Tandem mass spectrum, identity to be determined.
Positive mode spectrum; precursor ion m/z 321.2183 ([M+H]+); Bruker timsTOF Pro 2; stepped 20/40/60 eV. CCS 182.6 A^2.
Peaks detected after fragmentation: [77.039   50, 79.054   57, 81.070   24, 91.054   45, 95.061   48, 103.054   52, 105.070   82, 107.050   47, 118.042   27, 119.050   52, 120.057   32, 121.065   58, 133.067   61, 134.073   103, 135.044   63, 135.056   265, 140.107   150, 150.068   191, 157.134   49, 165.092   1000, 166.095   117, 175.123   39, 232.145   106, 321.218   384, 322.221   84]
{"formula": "C18H28N2O3", "smiles": "COc1ccc(C(C)NC(=O)C2CCN(C)C(C)C2)cc1OC"}
